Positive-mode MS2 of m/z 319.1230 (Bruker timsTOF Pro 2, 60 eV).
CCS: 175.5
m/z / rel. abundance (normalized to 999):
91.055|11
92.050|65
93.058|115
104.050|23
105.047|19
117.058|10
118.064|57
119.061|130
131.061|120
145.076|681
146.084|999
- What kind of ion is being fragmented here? [M+H]+
- Exact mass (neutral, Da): 318.1150
- What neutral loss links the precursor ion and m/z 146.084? C6H9N2O2S
- Elemental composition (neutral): C15H18N4O2S
- Determine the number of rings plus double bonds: 9
- What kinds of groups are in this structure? pyridine; imidazole
- Identify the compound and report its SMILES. Cc1cccn2cc(CS(=O)Cc3noc(C(C)C)n3)nc12
